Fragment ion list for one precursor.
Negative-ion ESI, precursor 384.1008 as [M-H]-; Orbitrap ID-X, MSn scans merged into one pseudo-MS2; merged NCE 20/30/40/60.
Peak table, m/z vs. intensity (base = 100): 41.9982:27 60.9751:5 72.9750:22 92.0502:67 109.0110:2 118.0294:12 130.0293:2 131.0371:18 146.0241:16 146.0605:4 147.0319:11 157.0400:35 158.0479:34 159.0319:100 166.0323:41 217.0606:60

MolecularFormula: C19H19N3O4S. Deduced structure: COc1cccc(N2CC(=O)N(NC(=O)CSc3ccccc3)CC2=O)c1.
